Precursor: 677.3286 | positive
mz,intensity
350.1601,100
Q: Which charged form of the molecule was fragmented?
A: [2M+Na]+
Q: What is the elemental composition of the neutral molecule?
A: C17H21N5O2
Q: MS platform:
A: Bruker timsTOF Pro 2
Q: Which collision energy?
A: 20 eV
Q: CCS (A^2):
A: 244.7
